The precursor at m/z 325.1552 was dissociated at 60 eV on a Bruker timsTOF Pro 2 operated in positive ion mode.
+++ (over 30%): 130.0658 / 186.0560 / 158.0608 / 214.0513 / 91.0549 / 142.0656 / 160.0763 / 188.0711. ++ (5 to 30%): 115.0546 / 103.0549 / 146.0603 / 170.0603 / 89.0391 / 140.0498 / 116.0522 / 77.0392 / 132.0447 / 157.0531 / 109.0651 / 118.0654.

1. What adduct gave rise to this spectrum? [M+H-H2O]+
2. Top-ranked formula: C19H22N2O4
3. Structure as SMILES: CCNC(=O)c1ccc(C)c(NC(=O)C2C3C=CC(C3)C2C(=O)O)c1
4. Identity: 3-{[5-(ethylcarbamoyl)-2-methylphenyl]carbamoyl}bicyclo[2.2.1]hept-5-ene-2-carboxylic acid
